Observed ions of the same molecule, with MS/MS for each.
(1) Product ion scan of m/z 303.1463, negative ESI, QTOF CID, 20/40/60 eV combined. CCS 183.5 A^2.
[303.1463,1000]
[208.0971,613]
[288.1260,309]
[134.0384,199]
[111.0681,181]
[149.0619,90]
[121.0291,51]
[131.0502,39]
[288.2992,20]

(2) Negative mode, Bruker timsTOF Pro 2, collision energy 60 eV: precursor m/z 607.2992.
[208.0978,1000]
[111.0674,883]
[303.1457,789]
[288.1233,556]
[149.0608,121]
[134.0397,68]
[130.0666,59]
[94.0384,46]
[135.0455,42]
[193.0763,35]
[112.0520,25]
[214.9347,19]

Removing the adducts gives 304.1536 from 303.1463 as [M-H]-; 304.1532 from 607.2992 as [2M-H]-.
Q: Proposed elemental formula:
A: C15H20N4O3
Q: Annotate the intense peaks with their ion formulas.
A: from the [2M-H]- precursor, 303.1457 C15H19N4O3-; 208.0978 C11H14NO3-; 149.0608 C9H9O2-; 130.0666 C9H8N-; 111.0674 C4H7N4-
Q: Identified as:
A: 3-(3,4-dimethoxyphenyl)-N-[(5-methyl-1H-1,2,4-triazol-3-yl)methyl]propanamide
Q: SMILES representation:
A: c1(C)nc(CNC(=O)CCc2ccc(OC)c(OC)c2)n[nH]1
